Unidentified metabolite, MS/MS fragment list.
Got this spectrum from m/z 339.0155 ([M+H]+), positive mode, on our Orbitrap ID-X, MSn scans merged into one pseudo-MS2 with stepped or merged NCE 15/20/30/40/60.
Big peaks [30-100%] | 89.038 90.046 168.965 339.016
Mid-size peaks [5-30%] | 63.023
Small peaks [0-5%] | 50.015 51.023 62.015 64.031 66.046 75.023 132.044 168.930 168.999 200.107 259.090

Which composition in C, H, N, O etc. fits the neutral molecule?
C14H15BrN2OS
Give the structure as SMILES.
S(Cc1ccc(Br)cc1)c1nc(=O)c(CC)c(C)[nH]1
